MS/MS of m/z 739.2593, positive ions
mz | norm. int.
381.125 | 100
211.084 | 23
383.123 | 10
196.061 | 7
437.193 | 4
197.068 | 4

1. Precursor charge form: [2M+Na]+
2. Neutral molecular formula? C19H22N2O3S
3. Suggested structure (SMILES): c1(CC)ccc(S(=O)(=O)N2CCCc3cccc(NC(C)=O)c32)cc1
4. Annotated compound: N-[1-(4-ethylbenzenesulfonyl)-1,2,3,4-tetrahydroquinolin-8-yl]acetamide
5. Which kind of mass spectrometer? Bruker timsTOF Pro 2
6. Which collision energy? stepped 20/40/60 eV
7. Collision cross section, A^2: 258.6
